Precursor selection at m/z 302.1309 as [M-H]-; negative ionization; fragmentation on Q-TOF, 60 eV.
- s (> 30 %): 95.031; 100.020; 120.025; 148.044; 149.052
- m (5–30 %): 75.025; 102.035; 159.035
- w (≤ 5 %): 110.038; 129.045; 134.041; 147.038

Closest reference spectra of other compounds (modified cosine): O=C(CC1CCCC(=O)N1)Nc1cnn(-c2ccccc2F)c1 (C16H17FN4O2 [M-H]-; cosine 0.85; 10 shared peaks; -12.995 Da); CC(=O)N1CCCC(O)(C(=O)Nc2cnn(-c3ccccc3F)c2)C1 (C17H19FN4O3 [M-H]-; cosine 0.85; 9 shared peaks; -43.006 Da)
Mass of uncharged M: 303.1383
Determine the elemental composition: C16H18FN3O2
Functional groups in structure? amide, alcohol, benzene ring, pyrazole, aryl fluoride
Propose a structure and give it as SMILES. CC(O)(C(=O)Nc1cnn(-c2ccccc2F)c1)C1CCC1
